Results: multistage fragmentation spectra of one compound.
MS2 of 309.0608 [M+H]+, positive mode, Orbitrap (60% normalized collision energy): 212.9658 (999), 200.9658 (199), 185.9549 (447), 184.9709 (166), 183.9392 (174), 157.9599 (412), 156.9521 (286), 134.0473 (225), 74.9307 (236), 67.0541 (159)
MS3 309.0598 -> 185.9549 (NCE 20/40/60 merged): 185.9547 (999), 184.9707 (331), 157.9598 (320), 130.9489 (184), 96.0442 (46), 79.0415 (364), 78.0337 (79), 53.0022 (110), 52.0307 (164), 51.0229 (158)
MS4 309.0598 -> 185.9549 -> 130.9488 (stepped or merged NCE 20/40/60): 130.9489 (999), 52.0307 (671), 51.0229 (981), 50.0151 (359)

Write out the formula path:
C14H18BrN2O+ -(C8H13N)-> C6H5BrNO+ -(C2HNO)-> C4H4Br+
formula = C14H17BrN2O
smiles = O=C(NCCC1=CCCCC1)c1cncc(Br)c1
